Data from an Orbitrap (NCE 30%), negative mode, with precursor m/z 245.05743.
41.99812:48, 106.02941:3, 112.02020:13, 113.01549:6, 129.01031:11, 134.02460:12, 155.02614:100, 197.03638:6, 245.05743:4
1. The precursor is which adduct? [M-H]-
2. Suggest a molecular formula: C9H11FN2O5
3. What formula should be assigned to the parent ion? C9H10FN2O5-
4. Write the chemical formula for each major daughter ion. 197.03638 C8H6FN2O3-, 155.02614 C6H4FN2O2-, 129.01031 C4H2FN2O2-, 113.01549 C4H2FN2O-, 41.99812 CNO-
5. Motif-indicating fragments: 41.99812 = cyanate
6. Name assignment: floxuridine
7. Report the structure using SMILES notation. O=c1[nH]c(=O)n(C2CC(O)C(CO)O2)cc1F
